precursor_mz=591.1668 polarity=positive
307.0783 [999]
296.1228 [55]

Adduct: [2M+Na]+
Formula: C12H11F3N4O
Fragments: 307.0783 C12H11F3N4NaO+
Rdbe: 8
Instrument: Bruker timsTOF Pro 2
Collision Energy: 20 eV
Ccs: 245.0
